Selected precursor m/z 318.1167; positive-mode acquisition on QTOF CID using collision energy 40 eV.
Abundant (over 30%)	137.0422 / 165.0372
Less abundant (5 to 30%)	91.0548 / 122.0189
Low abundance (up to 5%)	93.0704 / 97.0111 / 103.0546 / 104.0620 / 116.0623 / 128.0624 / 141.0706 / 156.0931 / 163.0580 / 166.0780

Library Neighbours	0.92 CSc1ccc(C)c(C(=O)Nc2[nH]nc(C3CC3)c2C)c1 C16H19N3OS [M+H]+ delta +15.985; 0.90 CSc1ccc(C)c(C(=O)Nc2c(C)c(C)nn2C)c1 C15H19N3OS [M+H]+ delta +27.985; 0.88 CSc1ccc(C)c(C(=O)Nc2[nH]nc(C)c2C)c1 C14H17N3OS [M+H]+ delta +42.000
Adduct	[M+H]+
Neutral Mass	317.1086
Candidate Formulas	C15H13F2N5O (+1.9 ppm), C17H19NO3S (+2.7 ppm), C10H13F6N5 (+6.0 ppm), C16H22Cl2FN (-6.0 ppm), C14H23NO3S2 (-7.9 ppm); 48 CHNOPSFCl formulas within 10 ppm
Formula	C17H19NO3S
Fragments	165.0372 C9H9OS+, 137.0422 C8H9S+, 122.0189 C7H6S+
Smiles	CSc1ccc(C)c(C(=O)N2CCOC(c3ccco3)C2)c1
